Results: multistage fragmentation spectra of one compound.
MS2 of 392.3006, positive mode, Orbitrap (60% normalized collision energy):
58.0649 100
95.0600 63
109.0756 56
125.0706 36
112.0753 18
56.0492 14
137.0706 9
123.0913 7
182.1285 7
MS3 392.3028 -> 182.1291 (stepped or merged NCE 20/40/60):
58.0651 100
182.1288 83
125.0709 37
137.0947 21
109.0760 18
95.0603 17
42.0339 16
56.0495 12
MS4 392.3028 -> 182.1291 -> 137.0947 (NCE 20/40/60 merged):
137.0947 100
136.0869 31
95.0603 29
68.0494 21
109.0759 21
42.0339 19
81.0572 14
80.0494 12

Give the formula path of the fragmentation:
C21H38N5O2+ -(C12H22N2O)-> C9H16N3O+ -(C2H5O)-> C7H11N3+
Q: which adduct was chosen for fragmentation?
[M+H]+
Which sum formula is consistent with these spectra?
C21H37N5O2
Deduced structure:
CCC1(CC)CCC(NC(=O)NCC2OCCN(C)C2c2cnn(C)c2)CC1
Molecule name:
rac-3-(4,4-diethylcyclohexyl)-1-{[(2R,3R)-4-methyl-3-(1-methyl-1H-pyrazol-4-yl)morpholin-2-yl]methyl}urea
